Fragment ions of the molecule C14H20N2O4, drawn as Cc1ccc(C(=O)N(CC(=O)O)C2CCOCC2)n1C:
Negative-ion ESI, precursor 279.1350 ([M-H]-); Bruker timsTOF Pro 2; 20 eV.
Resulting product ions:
ions = {94.066: (113, "C6H8N-"), 108.046: (33, "C6H6NO-"), 110.061: (20, "C6H8NO-"), 136.075: (23, "C8H10NO-"), 140.072: (30, "C7H10NO2-"), 150.092: 31, 151.087: (243, "C8H11N2O-"), 187.124: (55, "C12H15N2-"), 205.134: (44, "C12H17N2O-"), 235.146: (975, "C13H19N2O2-"), 279.136: (1000, "C14H19N2O4-")}
Ion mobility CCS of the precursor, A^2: 169.7
